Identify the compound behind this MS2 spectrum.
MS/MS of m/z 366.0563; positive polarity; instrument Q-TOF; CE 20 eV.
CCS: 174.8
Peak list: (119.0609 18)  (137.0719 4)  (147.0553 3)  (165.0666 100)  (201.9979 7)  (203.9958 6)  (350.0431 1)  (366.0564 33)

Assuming [M+H]+, subtracting the adduct gives 366.0563 - 1.0073 = 365.0490 Da for the neutral.
Allowing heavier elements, C14H16BrN5O2 fits at +0.8 ppm (RDBE 9).
Interpreting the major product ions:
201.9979 C6H9BrN3+, loss of C8H8N2O2
165.0666 C8H9N2O2+, loss of C6H8BrN3
147.0553 C8H7N2O+, loss of C6H10BrN3O
137.0719 C7H9N2O+, loss of C7H8BrN3O
119.0609 C7H7N2+, loss of C7H10BrN3O2
It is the C14H16BrN5O2 compound drawn as CC(NC(=O)c1c[nH]nc1C1CCOC1)c1ncc(Br)cn1.
Stereochemistry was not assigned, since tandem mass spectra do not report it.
